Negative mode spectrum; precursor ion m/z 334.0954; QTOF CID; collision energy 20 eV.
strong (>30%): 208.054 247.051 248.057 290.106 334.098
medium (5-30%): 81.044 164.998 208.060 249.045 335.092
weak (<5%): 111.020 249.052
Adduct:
[M-H]-
Predicted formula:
C16H18ClN3O3
Annotate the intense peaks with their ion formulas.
290.106 C15H17ClN3O-, 248.057 C12H11ClN3O-, 208.054 C11H11ClNO-
What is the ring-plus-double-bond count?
9
What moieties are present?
carboxylic acid; amide; benzene ring; pyrazole; aryl chloride
Predicted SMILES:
CC(C)N(Cc1cccc(Cl)c1)C(=O)Cn1cc(C(=O)O)cn1
